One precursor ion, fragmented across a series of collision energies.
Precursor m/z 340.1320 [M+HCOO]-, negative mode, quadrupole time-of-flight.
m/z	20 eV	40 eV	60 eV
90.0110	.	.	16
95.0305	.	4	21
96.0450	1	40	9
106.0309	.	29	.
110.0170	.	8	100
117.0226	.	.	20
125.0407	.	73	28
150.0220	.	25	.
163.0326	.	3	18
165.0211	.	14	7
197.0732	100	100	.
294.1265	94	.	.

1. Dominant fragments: 294.1265 C14H17FN3O3-; 197.0732 C9H10FN2O2-; 163.0326 C8H4FN2O-; 125.0407 C7H6FO-; 96.0450 C5H6NO-; 95.0305 C6H4F-
2. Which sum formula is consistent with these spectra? C14H18FN3O3
3. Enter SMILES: COc1cc(F)cc(CNC(=O)NC2CC(=O)N(C)C2)c1
